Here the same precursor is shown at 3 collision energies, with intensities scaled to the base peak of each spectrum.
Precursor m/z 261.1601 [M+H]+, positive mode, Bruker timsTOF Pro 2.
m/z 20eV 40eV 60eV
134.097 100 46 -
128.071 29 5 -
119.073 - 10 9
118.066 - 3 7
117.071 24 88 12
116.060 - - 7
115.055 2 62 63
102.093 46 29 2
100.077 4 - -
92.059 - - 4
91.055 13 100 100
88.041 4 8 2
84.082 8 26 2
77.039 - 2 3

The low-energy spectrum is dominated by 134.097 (C9H12N+), the high-energy spectrum by 91.055 (C7H7+).
{"fragments": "134.097 C9H12N+; 128.071 C6H10NO2+; 117.071 C9H9+; 115.055 C9H7+; 102.093 C5H12NO+; 91.055 C7H7+; 84.082 C5H10N+", "formula": "C15H20N2O2", "smiles": "O=C(NC1CC1c1ccccc1)N(CCO)C1CC1"}
